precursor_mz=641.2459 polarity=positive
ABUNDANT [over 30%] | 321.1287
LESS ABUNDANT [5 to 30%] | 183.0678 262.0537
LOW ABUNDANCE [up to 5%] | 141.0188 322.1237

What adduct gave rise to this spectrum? [2M+H]+. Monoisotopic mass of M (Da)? 320.1195. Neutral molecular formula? C16H20N2O3S. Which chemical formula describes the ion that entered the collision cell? C32H41N4O6S2+. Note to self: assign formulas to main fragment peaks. 262.0537 C13H12NO3S+. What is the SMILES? CC(C)NCc1cccnc1Oc1cccc(S(C)(=O)=O)c1. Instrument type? Bruker timsTOF Pro 2. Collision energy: 40 eV. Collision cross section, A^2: 238.3.
